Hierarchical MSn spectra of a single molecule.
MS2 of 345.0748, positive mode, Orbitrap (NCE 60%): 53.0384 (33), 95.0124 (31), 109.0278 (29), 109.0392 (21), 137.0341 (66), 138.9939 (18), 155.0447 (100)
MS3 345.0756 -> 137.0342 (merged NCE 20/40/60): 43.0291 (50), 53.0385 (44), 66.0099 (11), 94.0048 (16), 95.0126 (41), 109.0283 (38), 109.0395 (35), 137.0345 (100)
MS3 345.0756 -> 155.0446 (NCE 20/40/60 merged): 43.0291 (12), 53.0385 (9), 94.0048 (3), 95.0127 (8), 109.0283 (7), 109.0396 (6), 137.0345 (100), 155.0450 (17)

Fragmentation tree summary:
C16H14ClN4O3+ -(C10H9ClN2O)-> C6H5N2O2+
Precursor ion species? [M+H]+
Assigned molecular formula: C16H13ClN4O3
Inferred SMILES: c1(CNC(=O)c2ccc(=O)n(C)n2)cc(-c2ccc(Cl)cc2)on1
